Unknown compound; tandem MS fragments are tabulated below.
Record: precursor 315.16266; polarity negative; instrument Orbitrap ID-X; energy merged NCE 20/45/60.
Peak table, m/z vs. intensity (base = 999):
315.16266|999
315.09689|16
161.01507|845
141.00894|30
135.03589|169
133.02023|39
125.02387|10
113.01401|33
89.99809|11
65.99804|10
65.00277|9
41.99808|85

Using [M-H]-, the arithmetic 315.16266 + 1.0073 gives 316.1699 Da for M.
Note: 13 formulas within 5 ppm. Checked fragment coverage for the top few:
C17H21FN4O 0.0 ppm, 99%
C9H23ClF2N8 -0.9 ppm, 71%
C14H22F2N4O2 -3.6 ppm, 23%
Alternative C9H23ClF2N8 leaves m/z 41.99808 unexplained; C17H21FN4O annotates it as CNO-.
Most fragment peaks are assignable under C17H21FN4O, so it is kept (0.0 ppm, RDBE 9).
Main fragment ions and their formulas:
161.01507 C8H2FN2O-, loss of C9H18N2
141.00894 C8HN2O-, loss of C9H19FN2
135.03589 C7H4FN2-, loss of C10H16N2O
133.02023 C7H2FN2-, loss of C10H18N2O
113.01401 C7HN2-, loss of C10H19FN2O
41.99808 CNO-, loss of C16H20FN3; cyanate
Fragment-to-structure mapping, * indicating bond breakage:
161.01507 *C(=O)Nc1ccc(F)c(C#N)c1
141.00894 *C(=O)Nc1ccc(*)c(C#N)c1
135.03589 *Nc1ccc(F)c(C#N)c1
133.02023 *Nc1ccc(F)c(C#N)c1
Result: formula C17H21FN4O, SMILES C1C(CN2CCCC2)CCN1C(=O)Nc1ccc(F)c(C#N)c1
